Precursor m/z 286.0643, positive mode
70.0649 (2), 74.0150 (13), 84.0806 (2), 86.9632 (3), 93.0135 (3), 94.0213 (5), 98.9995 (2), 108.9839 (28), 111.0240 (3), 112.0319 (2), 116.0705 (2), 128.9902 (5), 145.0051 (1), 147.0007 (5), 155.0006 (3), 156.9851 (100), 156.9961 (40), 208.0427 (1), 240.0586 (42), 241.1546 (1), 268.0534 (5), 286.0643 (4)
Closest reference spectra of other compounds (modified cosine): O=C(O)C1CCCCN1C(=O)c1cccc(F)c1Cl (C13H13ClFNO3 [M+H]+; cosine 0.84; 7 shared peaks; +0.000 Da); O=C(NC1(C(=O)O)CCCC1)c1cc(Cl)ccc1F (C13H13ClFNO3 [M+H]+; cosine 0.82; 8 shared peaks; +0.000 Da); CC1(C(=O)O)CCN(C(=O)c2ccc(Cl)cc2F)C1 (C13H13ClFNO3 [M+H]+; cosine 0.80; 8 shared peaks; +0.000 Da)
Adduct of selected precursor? [M+H]+
Formulas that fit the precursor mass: C14H11N3O2S (-0.6 ppm), C13H13ClFNO3 (+0.8 ppm), C8H10F3N3O5 (-0.8 ppm), C9H11F4N3OS (+4.0 ppm), C8H17Cl2N5S (-4.0 ppm); 20 CHNOPSFCl formulas within 5 ppm
Based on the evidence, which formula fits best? C13H13ClFNO3
Major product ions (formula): 240.0586 C12H12ClFNO+, 156.9851 C7H3ClFO+, 128.9902 C6H3ClF+, 108.9839 C6H2Cl+, 74.0150 C6H2+
Sum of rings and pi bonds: 7
Functional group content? carboxylic acid; amide; benzene ring; aryl fluoride; aryl chloride
Annotation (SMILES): C1(NC(=O)c2cccc(F)c2Cl)(C(=O)O)CCCC1
MS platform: Orbitrap ID-X, MSn scans merged into one pseudo-MS2
Which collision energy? NCE 15/20/40/60 merged
